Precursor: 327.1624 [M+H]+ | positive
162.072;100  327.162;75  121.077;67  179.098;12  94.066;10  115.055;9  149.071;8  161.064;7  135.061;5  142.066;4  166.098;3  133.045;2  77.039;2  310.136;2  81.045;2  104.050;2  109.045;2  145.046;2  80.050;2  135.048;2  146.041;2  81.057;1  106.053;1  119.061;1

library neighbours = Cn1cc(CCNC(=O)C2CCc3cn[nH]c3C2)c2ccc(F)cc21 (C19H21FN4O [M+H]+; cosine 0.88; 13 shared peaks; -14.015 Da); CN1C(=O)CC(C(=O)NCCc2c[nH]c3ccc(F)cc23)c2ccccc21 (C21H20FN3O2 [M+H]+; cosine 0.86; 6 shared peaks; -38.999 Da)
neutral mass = 326.1543
formula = C18H19FN4O
fragments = 179.098 C10H12FN2+, 162.072 C10H9FN+, 121.077 C7H9N2+
diagnostic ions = 77.039 = phenyl
groups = amide, benzene ring, indole, pyrazole, aryl fluoride
smiles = O=C(NCCc1c[nH]c2ccc(F)cc12)C1CCc2cn[nH]c2C1
instrument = Bruker timsTOF Pro 2
collision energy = stepped 20/40/60 eV
ccs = 171.7
